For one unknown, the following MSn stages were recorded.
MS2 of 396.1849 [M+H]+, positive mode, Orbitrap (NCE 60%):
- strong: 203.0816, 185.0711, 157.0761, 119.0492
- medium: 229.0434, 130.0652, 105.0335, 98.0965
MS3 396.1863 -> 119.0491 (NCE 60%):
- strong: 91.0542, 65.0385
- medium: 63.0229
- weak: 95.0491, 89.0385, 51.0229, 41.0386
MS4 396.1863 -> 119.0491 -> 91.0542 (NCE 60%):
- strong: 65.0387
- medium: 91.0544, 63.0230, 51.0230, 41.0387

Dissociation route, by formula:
C21H26N5OS+ -(C13H19N5S)-> C8H7O+ -(CO)-> C7H7+
Q: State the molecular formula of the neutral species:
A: C21H25N5OS
Q: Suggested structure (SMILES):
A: n1c(CN2CCCC(C)C2)csc1NC(=O)c1cccc(Cn2ccnc2)c1
